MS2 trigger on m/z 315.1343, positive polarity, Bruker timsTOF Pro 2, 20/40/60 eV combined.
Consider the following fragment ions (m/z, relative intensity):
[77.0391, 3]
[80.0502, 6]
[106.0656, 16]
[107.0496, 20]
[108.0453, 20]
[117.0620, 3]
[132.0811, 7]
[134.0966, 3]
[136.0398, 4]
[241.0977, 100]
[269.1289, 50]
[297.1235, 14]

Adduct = [M+H]+
Neutral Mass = 314.1267
Precursor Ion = C17H19N2O4+
Fragments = 297.1235 C17H17N2O3+; 269.1289 C16H17N2O2+; 241.0977 C14H13N2O2+; 136.0398 C7H6NO2+; 132.0811 C9H10N+; 108.0453 C6H6NO+; 106.0656 C7H8N+; 80.0502 C5H6N+
Neutral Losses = H2O (water) to 297.1235; CH2O2 (formic acid (or H2O + CO)) to 269.1289; C3H6O2 (C3H6O2 (methyl acetate or propionic acid)) to 241.0977
Diagnostic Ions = 77.0391 = phenyl
Formula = C17H18N2O4
Rdbe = 10
Groups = carboxylic acid, amide, benzene ring
Smiles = CC(Cc1ccc(NC(=O)c2cc(C3CC3)no2)cc1)C(=O)O
